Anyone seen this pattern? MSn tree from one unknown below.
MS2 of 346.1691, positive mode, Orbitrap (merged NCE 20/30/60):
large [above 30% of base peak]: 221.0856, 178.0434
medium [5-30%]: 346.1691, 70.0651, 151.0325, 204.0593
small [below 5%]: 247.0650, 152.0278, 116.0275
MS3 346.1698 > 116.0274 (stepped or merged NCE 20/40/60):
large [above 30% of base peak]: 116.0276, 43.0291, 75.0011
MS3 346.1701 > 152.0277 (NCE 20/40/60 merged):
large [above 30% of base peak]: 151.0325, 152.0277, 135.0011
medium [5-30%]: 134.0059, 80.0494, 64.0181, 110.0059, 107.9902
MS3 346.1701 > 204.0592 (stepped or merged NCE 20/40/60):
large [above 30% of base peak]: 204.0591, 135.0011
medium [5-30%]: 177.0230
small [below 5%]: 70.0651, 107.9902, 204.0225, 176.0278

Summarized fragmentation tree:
C17H24N5OS+ -(C11H18N2O)-> C6H6N3S+
C17H24N5OS+ -(C7H14N2O)-> C10H10N3S+
Question: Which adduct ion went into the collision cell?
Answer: [M+H]+
Question: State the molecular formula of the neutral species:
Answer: C17H23N5OS
Question: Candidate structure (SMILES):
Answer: O=C(NC1CCCCC1)N1CCN(c2ncnc3sccc23)CC1
